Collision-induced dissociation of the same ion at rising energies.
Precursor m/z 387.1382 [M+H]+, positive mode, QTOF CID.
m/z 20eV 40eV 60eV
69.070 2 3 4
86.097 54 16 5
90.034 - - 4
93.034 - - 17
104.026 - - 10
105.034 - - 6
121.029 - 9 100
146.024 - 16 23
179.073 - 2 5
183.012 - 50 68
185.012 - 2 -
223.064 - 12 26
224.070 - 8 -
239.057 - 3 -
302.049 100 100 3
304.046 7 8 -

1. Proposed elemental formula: C20H22N2O4S
2. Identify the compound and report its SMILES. CS(=O)(=O)c1ccc(C(=O)Nc2ccccc2C(=O)NC2CCCC2)cc1
